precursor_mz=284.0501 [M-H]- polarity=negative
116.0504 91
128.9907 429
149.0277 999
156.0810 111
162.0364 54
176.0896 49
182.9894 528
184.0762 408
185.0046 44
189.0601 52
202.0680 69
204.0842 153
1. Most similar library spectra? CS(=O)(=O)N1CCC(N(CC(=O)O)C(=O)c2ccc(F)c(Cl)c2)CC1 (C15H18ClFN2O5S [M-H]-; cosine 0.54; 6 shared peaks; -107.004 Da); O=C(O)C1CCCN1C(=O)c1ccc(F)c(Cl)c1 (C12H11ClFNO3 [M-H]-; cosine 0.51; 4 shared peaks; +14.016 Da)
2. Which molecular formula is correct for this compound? C13H13ClFNO3
3. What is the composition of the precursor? C13H12ClFNO3-
4. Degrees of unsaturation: 7
5. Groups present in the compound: carboxylic acid; amide; benzene ring; aryl fluoride; aryl chloride
6. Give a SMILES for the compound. O=C(O)CN(CC1CC1)C(=O)c1ccc(F)c(Cl)c1
7. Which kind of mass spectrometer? Bruker timsTOF Pro 2
8. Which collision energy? 40 eV
9. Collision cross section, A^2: 164.9
